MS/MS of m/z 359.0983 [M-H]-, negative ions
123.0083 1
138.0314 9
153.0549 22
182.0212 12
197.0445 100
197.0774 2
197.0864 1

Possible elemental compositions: C15H20O10 (-0.2 ppm), C19H21ClN2OS (-2.0 ppm), C12H18ClFN8S (+2.2 ppm), C16H24O5S2 (-2.6 ppm), C13H26Cl2N2O3S (+4.0 ppm); 54 CHNOPSFCl formulas within 5 ppm
Determine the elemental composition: C15H20O10
Determine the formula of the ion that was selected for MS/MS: C15H19O10-
Assigned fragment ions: 197.0445 C9H9O5-, 182.0212 C8H6O5-, 153.0549 C8H9O3-, 138.0314 C7H6O3-
Losses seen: C6H10O5 (an anhydrohexose) to 197.0445
Which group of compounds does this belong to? Phenylpropanoids and polyketides > Tannins
SMILES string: COc1cc(C(=O)O)cc(OC)c1OC1OC(CO)C(O)C(O)C1O
What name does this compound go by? Glucosyringic acid
Instrument: Orbitrap ID-X
Energy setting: NCE 30
